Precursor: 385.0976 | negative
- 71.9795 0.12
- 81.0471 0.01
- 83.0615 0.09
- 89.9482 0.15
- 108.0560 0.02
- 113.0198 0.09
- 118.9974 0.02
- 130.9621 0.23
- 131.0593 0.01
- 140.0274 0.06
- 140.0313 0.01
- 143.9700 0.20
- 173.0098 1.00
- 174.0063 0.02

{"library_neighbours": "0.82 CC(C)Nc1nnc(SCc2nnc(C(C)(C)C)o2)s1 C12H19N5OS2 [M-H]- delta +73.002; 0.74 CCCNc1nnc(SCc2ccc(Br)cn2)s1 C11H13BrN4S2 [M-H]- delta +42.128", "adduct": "[M-H]-", "formula": "C16H20F2N4OS2", "fragments": "143.9700 C3H2N3S2-", "smiles": "CCCNc1nnc(SCC(=O)N(C)C(C)c2ccc(F)c(F)c2)s1", "instrument": "Bruker timsTOF Pro 2", "collision_energy": "60 eV", "ccs": "186.1"}
